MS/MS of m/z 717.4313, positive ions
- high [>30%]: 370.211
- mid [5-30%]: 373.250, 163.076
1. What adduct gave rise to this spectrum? [2M+Na]+
2. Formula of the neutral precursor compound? C19H29N3O3
3. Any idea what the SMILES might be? OC12CCCCC1CN(C(=O)CCc1nnc(C3CCCC3)o1)CC2
4. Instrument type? Bruker timsTOF Pro 2
5. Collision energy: 40 eV
6. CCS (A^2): 271.6
